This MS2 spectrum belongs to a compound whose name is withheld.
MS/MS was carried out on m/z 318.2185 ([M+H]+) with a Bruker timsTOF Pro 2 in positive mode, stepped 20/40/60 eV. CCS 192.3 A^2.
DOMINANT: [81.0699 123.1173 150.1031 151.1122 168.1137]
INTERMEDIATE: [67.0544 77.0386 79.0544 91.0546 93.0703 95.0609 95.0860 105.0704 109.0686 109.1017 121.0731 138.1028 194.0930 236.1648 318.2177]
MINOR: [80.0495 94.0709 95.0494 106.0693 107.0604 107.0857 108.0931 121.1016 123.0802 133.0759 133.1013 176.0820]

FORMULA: C18H27N3O2
SMILES: O1CCC(NC(=O)C2C(C=C(C)C)C2(C)C)C1c1cnn(C)c1
